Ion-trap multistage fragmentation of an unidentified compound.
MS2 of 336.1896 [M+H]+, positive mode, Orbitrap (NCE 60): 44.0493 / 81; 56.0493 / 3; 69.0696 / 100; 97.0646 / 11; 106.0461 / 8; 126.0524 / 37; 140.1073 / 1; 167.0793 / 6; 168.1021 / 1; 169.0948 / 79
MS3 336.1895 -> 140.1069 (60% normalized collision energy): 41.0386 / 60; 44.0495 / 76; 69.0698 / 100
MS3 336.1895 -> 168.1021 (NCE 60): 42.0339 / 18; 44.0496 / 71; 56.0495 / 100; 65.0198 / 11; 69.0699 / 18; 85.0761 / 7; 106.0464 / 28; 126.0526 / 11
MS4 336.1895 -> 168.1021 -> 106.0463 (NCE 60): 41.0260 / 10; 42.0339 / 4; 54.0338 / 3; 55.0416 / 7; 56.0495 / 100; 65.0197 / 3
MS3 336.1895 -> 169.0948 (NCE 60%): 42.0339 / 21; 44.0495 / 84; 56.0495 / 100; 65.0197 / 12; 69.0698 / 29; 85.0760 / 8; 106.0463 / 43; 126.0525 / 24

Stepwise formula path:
C15H25F3N3O2+ -(C7H11F3N2O)-> C8H14NO+
C15H25F3N3O2+ -(C6H11F3N2)-> C9H14NO2+
C15H25F3N3O2+ -(C9H13NO2)-> C6H12F3N2+
Formula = C15H24F3N3O2
Smiles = CC(NC(=O)C1CCCC1)C(=O)N1CCN(CC(F)(F)F)CC1
